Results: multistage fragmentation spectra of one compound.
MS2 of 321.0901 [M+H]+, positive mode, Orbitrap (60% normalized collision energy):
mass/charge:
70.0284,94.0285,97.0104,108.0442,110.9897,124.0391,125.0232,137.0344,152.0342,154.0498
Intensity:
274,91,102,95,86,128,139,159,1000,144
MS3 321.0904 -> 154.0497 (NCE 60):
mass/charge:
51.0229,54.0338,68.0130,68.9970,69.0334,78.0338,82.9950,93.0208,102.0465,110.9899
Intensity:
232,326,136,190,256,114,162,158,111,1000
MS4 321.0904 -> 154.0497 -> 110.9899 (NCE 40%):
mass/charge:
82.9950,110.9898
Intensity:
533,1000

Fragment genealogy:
C15H17N2O4S+ -(C8H9NOS)-> C7H8NO3+
Question: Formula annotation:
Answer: C15H16N2O4S
Question: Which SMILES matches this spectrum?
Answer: COc1cc(=O)[nH]cc1C(=O)N1CCOC(c2ccsc2)C1
